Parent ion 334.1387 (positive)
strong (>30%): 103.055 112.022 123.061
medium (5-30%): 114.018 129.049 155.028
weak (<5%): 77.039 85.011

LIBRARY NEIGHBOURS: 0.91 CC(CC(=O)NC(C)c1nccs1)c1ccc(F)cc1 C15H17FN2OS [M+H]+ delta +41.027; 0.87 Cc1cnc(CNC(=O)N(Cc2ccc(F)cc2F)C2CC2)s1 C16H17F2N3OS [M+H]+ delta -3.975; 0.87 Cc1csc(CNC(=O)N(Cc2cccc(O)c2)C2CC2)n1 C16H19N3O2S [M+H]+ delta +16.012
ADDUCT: [M+H]+
NEUTRAL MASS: 333.1311
FORMULA: C17H20FN3OS
FRAGMENTS: 155.028 C6H7N2OS+, 129.049 C5H9N2S+, 123.061 C8H8F+, 112.022 C5H6NS+, 103.055 C8H7+
DIAGNOSTIC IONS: 77.039 = phenyl
SMILES: Cc1cnc(CNC(=O)N(C2CC2)C(C)c2ccccc2F)s1
INSTRUMENT: Bruker timsTOF Pro 2
COLLISION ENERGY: 40 eV
CCS: 175.8
